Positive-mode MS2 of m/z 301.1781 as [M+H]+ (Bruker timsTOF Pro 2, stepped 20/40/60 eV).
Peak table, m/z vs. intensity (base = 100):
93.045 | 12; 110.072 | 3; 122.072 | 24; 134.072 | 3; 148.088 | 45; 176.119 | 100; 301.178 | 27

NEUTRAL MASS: 300.1699
PRECURSOR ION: C15H21N6O+
FRAGMENTS: 176.119 C10H14N3+, 148.088 C8H10N3+, 122.072 C6H8N3+, 93.045 C5H5N2+
FORMULA: C15H20N6O
RDBE: 9
GROUPS: amide; aniline nitrogen; piperidine; pyrazole; pyrimidine
SMILES: CNC(=O)c1ccn(C2CCCN(c3nccc(C)n3)C2)n1
